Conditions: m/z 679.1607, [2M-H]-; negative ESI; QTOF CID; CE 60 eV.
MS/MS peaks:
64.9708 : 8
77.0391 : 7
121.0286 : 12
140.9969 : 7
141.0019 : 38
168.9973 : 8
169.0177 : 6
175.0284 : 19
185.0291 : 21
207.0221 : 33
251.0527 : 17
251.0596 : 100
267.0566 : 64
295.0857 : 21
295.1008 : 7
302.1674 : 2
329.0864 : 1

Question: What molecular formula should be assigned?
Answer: C13H16N4O5S
Question: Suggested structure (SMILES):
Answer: CCOc1ccc(S(=O)(=O)NCc2cnnn2C)cc1C(=O)O
